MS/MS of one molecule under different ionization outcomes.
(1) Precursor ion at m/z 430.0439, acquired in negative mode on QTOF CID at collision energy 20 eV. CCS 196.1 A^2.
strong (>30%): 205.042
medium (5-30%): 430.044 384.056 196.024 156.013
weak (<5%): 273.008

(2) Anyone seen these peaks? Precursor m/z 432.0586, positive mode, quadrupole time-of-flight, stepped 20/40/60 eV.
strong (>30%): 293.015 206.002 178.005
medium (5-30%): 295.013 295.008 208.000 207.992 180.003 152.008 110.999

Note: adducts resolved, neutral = 431.0512 from 430.0439 as [M-H]-, 431.0513 from 432.0586 as [M+H]+.
{"formula": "C20H15ClFN3O3S", "fragments": "from the [M-H]- precursor, 384.056 C19H12ClFN3O3-; 273.008 C13H6ClN2O3-; 196.024 C9H7FNOS-", "smiles": "O=C(Nc1cccc(F)c1)C1CSCN1C(=O)c1cc(-c2cccc(Cl)c2)no1", "name": "3-[3-(3-chlorophenyl)-1,2-oxazole-5-carbonyl]-N-(3-fluorophenyl)-1,3-thiazolidine-4-carboxamide"}
